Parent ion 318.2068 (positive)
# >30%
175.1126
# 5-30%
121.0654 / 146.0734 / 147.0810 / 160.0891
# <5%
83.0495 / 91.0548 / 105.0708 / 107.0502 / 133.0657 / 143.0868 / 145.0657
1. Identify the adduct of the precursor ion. [M+H]+
2. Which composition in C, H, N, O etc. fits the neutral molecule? C19H27NO3
3. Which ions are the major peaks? 175.1126 C12H15O+, 160.0891 C11H12O+, 147.0810 C10H11O+
4. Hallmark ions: 91.0548 = benzyl/tropylium
5. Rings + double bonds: 7
6. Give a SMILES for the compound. COc1ccc2c(c1)CCCC2CNC(=O)CCC1CCOC1
7. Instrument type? Bruker timsTOF Pro 2
8. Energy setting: 40 eV
9. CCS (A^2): 178.4
